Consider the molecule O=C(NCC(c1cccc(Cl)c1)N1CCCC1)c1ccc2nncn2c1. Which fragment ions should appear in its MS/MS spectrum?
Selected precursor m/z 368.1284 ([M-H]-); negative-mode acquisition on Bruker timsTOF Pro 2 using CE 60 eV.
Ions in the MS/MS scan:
65.0137 3
89.0258 4
90.0352 13
91.0310 25
91.0345 7
118.0415 100 [C6H4N3-]
146.0384 2
CCS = 194.9
